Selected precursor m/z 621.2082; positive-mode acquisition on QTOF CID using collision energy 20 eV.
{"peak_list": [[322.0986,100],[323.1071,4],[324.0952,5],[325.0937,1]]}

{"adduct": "[2M+Na]+", "formula": "C16H17N3OS"}
